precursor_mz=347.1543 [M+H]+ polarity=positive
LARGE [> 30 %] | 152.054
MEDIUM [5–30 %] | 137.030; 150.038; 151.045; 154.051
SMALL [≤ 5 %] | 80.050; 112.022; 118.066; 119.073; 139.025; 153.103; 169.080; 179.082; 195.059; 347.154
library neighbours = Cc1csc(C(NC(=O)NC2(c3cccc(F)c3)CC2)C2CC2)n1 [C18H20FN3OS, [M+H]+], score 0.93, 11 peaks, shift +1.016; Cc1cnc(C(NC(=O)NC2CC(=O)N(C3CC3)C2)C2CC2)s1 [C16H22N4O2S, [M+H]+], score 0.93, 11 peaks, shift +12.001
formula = C17H22N4O2S
fragments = 152.054 C8H10NS+, 150.038 C8H8NS+, 137.030 C7H7NS+
smiles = CCOc1cc(CNC(=O)NC(c2nc(C)cs2)C2CC2)ccn1
instrument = Bruker timsTOF Pro 2
collision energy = stepped 20/40/60 eV
ccs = 183.0
